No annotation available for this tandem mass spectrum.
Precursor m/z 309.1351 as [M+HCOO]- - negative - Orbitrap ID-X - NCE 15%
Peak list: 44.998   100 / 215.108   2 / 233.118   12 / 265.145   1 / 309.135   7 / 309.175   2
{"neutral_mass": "264.1362", "fragments": "233.118 C14H17O3-", "formula": "C15H20O4", "rdbe": "6", "groups": "ketone, alcohol", "smiles": "CC1=C2C(=CC(C)(CO)C2O)C(=O)C(C)(O)C12CC2", "name": "(3S,6S,7R)-illudin S"}
